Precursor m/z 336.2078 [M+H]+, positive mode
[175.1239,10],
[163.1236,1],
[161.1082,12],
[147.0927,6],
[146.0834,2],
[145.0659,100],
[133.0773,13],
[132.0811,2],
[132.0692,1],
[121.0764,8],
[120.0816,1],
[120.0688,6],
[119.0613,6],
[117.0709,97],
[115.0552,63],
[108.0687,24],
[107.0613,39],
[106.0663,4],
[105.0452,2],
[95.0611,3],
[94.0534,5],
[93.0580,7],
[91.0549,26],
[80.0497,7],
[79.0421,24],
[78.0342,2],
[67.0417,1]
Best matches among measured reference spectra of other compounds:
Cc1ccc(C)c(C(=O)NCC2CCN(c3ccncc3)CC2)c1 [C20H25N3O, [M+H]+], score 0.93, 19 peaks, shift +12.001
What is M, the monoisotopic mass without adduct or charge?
335.1998
Suggest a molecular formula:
C21H25N3O
Structure, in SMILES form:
O=C(NCC1CCN(c2ccncc2)CC1)c1ccc2c(c1)CCC2
Instrument:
Bruker timsTOF Pro 2
Energy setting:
60 eV
Collision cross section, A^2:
193.4
